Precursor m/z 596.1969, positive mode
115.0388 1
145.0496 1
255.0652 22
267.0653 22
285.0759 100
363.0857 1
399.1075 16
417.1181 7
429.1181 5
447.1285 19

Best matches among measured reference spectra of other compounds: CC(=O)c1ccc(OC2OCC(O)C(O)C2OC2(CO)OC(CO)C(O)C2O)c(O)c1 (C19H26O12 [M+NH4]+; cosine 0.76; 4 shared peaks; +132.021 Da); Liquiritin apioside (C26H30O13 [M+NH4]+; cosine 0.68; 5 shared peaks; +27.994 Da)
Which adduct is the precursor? [M+NH4]+
So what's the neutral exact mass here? 578.1636
Which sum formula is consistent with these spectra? C27H30O14
Structure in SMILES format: OC1C(Oc2cc3c(c(OC)c2CO)C(=O)c2ccccc2C3=O)OC(COC2OCC(O)C(O)C2O)C(O)C1O
Best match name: damnacanthol-3-O-beta-primeveroside
What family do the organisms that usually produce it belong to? Rubiaceae
Instrument: Orbitrap ID-X
Energy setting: 15% (normalized)
